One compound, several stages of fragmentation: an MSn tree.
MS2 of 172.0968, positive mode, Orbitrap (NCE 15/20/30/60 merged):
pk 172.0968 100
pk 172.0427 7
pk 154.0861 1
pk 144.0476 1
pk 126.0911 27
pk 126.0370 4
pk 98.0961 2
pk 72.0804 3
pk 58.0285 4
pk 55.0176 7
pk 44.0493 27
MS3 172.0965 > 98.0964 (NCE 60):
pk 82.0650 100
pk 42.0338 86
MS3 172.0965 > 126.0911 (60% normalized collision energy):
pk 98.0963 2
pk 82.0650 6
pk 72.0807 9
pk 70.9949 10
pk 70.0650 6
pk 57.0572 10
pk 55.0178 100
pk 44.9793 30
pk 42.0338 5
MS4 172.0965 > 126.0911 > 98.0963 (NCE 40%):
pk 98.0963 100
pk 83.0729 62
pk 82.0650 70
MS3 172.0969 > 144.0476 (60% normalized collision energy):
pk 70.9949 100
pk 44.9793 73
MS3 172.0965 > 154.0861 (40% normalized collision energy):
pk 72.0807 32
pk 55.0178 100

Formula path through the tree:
C8H14NO3+ -(C2H2O3)-> C6H12N+
C8H14NO3+ -(CH2O2)-> C7H12NO+ -(CO)-> C6H12N+
C8H14NO3+ -(H2O)-> C8H12NO2+
Adduct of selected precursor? [M+H]+
Formula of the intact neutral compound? C8H13NO3
Structure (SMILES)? CN1CC(C)(C(=O)O)CCC1=O
